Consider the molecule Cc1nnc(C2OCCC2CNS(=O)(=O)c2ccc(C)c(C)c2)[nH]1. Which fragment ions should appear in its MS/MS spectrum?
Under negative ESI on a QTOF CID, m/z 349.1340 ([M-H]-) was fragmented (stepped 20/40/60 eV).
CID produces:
<mz_array>78.973 79.980 120.082 122.073 152.082 184.044 349.133</mz_array>
<intensity_array>4.3 5.9 23.9 9.8 6.2 100.0 76.3</intensity_array>
<label>"HNO2S-" "H2NO2S-" "" "C6H8N3-" "C7H10N3O-" "C8H10NO2S-" "C16H21N4O3S-"</label>
